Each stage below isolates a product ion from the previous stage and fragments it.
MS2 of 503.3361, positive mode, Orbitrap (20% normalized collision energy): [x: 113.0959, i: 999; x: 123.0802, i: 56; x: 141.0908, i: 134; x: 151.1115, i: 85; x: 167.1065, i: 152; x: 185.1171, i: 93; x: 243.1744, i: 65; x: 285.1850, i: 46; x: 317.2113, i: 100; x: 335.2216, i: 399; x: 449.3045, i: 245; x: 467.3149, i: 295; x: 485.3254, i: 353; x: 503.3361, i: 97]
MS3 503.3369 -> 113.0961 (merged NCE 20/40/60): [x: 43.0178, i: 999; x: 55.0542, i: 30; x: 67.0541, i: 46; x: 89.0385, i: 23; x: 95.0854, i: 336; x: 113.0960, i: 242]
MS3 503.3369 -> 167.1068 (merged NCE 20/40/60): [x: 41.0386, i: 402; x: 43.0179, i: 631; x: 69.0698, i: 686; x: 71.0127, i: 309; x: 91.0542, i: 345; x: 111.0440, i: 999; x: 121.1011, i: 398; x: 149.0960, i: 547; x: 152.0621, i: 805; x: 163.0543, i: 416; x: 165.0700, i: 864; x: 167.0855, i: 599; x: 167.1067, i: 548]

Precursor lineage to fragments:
C30H47O6+ -(C23H34O5)-> C7H13O+
C30H47O6+ -(C20H32O4)-> C10H15O2+
ADDUCT	[M+H-H2O]+
FORMULA	C30H48O7
NP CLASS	Terpenoids > Triterpenoids
SMILES	CC(C)(O)CCC(=O)C(C)(O)C1C(O)CC2(C)C3CC=C4C(CC(O)C(O)C4(C)C)C3(C)C(=O)CC12C
NAME	Cucurbitacin IIb
